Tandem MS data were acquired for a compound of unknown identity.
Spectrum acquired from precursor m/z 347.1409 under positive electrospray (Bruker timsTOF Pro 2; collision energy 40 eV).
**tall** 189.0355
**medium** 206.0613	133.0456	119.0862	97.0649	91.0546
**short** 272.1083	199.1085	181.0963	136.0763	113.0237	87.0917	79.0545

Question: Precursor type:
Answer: [M+H]+
Question: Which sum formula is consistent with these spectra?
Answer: C18H19FN2O4
Question: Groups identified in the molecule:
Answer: amide, benzene ring, furan, aryl fluoride
Question: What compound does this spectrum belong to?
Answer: 4-({[5-(2-fluorophenyl)furan-2-yl]formamido}methyl)oxane-4-carboxamide
Question: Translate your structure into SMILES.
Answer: NC(=O)C1(CNC(=O)c2ccc(-c3ccccc3F)o2)CCOCC1
